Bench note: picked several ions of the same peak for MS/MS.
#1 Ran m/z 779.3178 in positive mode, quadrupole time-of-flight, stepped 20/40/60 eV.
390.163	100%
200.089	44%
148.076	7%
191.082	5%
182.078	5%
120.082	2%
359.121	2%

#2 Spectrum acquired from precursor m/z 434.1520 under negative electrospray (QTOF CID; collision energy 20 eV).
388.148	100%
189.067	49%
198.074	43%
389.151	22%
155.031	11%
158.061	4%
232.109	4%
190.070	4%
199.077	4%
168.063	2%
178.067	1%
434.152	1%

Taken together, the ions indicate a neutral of 389.1553 from 779.3178 as [2M+H]+, 389.1538 from 434.1520 as [M+HCOO]-.
- What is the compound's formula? C20H21F2N3O3
- What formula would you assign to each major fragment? from the [2M+H]+ precursor, 390.163 C20H22F2N3O3+; 182.078 C10H10F2N+; 148.076 C9H10NO+
- SMILES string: CNC(=O)c1ccc(CNC(=O)N2CCOC(c3ccc(F)c(F)c3)C2)cc1
